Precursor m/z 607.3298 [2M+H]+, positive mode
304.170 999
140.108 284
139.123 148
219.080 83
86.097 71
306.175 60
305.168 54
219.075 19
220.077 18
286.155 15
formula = C13H25N3O3S
fragments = 219.080 C8H15N2O3S+, 140.108 C8H14NO+, 139.123 C8H15N2+, 86.097 C5H12N+
smiles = O=C1CCCCCN1CCNS(=O)(=O)N1CCCCC1
name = N-[2-(2-oxoazepan-1-yl)ethyl]piperidine-1-sulfonamide
instrument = Bruker timsTOF Pro 2
collision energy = 40 eV
ccs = 235.6
